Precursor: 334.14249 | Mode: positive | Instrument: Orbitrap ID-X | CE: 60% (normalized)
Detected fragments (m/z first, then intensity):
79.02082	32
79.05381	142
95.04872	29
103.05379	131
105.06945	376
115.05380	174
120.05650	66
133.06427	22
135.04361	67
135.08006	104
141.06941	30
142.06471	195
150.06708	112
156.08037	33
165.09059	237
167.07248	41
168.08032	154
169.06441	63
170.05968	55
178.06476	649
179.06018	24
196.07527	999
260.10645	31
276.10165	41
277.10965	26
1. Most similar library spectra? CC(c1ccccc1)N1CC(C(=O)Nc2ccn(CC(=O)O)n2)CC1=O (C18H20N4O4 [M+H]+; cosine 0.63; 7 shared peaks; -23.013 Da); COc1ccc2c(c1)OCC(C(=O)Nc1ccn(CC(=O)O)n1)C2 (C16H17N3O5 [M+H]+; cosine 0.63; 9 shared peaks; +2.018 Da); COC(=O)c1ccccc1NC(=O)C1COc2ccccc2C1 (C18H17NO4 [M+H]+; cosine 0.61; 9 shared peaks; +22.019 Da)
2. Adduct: [M+H]+
3. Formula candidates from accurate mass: C16H19F4NO2 (+0.1 ppm), C14H16FN7O2 (+0.8 ppm), C10H21F2N3O7 (+1.4 ppm), C21H19NO3 (-3.8 ppm), C12H21FN5O3P (-4.2 ppm); 29 CHNOPSFCl formulas within 5 ppm
4. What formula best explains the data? C21H19NO3
5. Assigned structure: COc1ccc(C2CC(=O)Nc3ccc4ccccc4c32)c(OC)c1
